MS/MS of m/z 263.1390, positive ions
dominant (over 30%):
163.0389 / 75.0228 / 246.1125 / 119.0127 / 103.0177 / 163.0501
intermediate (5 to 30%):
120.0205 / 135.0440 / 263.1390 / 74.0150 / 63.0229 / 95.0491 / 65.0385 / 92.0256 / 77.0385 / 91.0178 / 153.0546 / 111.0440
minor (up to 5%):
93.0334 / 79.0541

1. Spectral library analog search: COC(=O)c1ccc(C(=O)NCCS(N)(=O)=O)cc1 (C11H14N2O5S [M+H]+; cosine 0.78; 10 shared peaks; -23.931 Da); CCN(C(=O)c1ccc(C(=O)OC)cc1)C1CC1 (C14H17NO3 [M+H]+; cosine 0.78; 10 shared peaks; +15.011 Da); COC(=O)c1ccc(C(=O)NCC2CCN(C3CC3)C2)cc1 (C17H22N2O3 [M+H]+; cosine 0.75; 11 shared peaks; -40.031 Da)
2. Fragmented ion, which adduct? [M+H]+
3. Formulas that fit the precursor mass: C14H18N2O3 (-0.1 ppm), C8H19N6O2P (+3.9 ppm), C11H19FN2O4 (-4.4 ppm), C9H18F4N2O2 (+4.9 ppm); 7 CHNOPSFCl formulas within 5 ppm
4. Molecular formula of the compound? C14H18N2O3
5. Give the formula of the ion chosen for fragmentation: C14H19N2O3+
6. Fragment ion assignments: 246.1125 C14H16NO3+; 163.0389 C9H7O3+; 119.0127 C7H3O2+; 103.0177 C7H3O+; 75.0228 C6H3+
7. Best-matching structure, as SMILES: COC(=O)c1ccc(C(=O)N2CCC(N)CC2)cc1
8. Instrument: Orbitrap ID-X, MSn scans merged into one pseudo-MS2
9. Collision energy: stepped or merged NCE 20/30/40/60
